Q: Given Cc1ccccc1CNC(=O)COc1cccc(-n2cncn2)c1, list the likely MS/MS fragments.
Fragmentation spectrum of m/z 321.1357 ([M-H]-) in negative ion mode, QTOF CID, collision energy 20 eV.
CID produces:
low abundance	145.0395 / 161.0613 [C10H9O2-] / 276.1079
less abundant	230.1203 / 274.1130
abundant	159.0677 / 160.0518 [C8H6N3O-] / 263.1299 [C16H15N4-]
